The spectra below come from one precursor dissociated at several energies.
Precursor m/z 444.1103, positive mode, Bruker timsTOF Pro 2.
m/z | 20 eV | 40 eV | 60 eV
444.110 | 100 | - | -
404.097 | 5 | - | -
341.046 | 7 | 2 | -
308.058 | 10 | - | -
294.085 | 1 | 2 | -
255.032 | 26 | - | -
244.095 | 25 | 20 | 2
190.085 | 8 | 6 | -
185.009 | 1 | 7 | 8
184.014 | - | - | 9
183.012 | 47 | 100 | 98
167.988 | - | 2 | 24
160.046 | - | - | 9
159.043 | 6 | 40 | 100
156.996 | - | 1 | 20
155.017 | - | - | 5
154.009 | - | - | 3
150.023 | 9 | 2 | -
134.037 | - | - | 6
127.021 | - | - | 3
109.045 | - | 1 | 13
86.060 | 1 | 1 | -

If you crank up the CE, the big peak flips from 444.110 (C20H21F3NO5S+) to 159.043 (C8H6F3+).
1. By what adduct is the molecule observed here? [M+H]+
2. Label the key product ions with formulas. 255.032 C11H11O5S+, 244.095 C12H13F3NO+, 159.043 C8H6F3+
3. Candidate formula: C20H20F3NO5S
4. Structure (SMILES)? O1CCOc2ccc(S(=O)(=O)CCC(=O)N(C)Cc3ccc(C(F)(F)F)cc3)cc21
